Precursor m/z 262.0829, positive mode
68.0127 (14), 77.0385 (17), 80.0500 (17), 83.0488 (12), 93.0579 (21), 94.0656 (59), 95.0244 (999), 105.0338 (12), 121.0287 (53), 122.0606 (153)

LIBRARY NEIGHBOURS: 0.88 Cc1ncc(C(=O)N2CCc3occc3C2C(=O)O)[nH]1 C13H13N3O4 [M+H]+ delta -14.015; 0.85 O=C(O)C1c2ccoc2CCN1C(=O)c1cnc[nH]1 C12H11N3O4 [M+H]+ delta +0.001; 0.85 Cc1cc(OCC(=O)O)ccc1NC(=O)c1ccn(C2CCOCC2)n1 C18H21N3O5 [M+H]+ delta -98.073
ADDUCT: [M+H]+
CANDIDATE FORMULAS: C12H11N3O4 (+2.6 ppm), C15H10F3N (-3.5 ppm), C10H8FN7O (-6.9 ppm), C12H12ClN5 (-9.6 ppm); 27 CHNOPSFCl formulas within 10 ppm
FORMULA: C12H11N3O4
FRAGMENTS: 122.0606 C7H8NO+, 95.0244 C4H3N2O+, 94.0656 C6H8N+
SMILES: C1CN(C(=O)c2cn[nH]c2)C(C(=O)O)c2ccoc21
NAME: 5-(1H-pyrazole-4-carbonyl)-4H,5H,6H,7H-furo[3,2-c]pyridine-4-carboxylic acid
INSTRUMENT: Bruker timsTOF Pro 2
COLLISION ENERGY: 60 eV
CCS: 155.4
